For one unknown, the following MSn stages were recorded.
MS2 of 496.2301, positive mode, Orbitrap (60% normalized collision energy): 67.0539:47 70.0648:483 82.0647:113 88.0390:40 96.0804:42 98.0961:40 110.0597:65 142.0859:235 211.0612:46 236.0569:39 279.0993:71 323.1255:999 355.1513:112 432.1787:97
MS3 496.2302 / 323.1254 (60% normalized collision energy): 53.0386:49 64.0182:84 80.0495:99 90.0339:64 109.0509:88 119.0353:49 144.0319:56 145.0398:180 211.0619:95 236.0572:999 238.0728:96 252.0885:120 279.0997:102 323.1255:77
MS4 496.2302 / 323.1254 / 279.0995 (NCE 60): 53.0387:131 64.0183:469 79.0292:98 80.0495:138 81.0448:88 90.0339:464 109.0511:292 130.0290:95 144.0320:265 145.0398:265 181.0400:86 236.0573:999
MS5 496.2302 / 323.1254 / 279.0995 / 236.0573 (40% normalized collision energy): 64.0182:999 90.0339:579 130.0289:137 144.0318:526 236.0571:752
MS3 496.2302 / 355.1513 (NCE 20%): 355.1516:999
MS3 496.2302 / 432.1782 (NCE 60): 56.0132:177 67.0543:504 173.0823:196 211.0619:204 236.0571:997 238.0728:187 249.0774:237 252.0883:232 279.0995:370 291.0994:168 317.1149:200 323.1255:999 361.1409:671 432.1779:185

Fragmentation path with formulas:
C24H30N7O5+, minus C8H15NO3 gives C16H15N6O2+, minus C2H4O gives C14H11N6O+, minus C2H5N gives C12H6N5O+
C24H30N7O5+, minus C7H11NO2 gives C17H19N6O3+
C24H30N7O5+, minus C2H8O2 gives C22H22N7O3+
adduct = [M+H]+
formula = C24H29N7O5
smiles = COC(=O)Nc1ccc(-c2nc(N3CCOCC3)c3cnn(C4CCN(C(=O)OC)CC4)c3n2)cc1
